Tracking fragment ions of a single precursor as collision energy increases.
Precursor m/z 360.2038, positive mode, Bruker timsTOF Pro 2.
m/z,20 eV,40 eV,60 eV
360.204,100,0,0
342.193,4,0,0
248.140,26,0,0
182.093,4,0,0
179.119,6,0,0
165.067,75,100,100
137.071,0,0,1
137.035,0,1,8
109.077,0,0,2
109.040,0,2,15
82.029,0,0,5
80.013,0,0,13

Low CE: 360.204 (C18H26N5O3+) most intense. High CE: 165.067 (C8H9N2O2+) most intense.
ADDUCT: [M+H]+
FRAGMENTS: 248.140 C13H18N3O2+, 165.067 C8H9N2O2+, 109.040 C5H5N2O+, 80.013 C4H2NO+
FORMULA: C18H25N5O3
SMILES: CCn1cc(OC2CCCC2NC(=O)c2nn3c(c2C)OCCC3)cn1
